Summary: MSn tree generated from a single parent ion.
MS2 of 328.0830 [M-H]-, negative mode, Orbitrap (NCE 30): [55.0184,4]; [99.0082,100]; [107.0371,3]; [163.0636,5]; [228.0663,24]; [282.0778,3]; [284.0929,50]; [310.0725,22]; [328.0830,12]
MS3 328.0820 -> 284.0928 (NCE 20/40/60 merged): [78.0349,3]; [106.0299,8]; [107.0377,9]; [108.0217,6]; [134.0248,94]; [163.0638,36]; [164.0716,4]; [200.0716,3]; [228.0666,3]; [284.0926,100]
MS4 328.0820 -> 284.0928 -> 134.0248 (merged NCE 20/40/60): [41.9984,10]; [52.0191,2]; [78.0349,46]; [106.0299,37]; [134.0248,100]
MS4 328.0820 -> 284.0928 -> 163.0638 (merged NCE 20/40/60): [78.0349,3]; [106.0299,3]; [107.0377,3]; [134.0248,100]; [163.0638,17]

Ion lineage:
C17H14NO6- -(CO2)-> C16H14NO4- -(C9H10O2)-> C7H4NO2-
C17H14NO6- -(CO2)-> C16H14NO4- -(C7H5O2)-> C9H9NO2-
Formula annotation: C17H15NO6
Enter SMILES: c1cc2c(cc1Oc1ccc(NC(=O)CCC(=O)O)cc1)OCO2
